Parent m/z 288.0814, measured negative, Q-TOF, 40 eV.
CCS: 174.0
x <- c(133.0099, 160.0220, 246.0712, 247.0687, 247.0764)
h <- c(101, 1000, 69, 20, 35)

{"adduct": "[M-H]-", "formula": "C14H15N3O2S", "smiles": "CC(=O)NCCNC(=O)c1ccc(-c2cscn2)cc1"}
